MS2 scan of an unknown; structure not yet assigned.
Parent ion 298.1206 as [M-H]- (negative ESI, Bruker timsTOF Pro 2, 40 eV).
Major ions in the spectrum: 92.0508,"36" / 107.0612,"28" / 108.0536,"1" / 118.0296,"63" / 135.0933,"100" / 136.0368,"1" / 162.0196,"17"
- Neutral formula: C16H17N3O3
- Which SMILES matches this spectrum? Cc1ncc(C(=O)Nc2cccc(C(=O)O)c2)c(C(C)C)n1
